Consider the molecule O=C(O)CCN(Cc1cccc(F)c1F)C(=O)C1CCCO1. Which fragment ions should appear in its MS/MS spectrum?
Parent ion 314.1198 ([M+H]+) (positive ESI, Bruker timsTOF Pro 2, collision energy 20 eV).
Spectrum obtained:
strong (>30%): 216.0840 [C10H12F2NO2+] 127.0359 [C7H5F2+]
medium (5-30%): 314.1202 [C15H18F2NO4+] 296.1095 [C15H16F2NO3+] 254.0997 [C13H14F2NO2+] 170.0816 [C8H12NO3+] 156.0624 [C8H8F2N+] 128.0711 [C6H10NO2+] 71.0492 [C4H7O+]
weak (<5%): 226.1034 [C12H14F2NO+] 198.0727 [C10H10F2NO+] 168.0656 [C8H10NO3+]
Collision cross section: 164.5
